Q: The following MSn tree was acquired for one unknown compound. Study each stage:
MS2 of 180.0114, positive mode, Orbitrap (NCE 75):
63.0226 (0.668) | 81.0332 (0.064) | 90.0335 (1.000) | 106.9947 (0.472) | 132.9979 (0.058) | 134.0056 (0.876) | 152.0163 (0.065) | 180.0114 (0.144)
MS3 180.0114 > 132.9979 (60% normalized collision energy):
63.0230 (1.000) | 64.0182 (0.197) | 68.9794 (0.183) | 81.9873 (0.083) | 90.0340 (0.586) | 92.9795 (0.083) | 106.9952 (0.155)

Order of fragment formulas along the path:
C8H6NO2S+ -(CH3O2)-> C7H3NS+
Q: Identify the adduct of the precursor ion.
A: [M+H]+
Q: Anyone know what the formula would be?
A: C8H5NO2S
Q: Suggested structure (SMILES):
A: O=C(O)c1csc2cccnc12
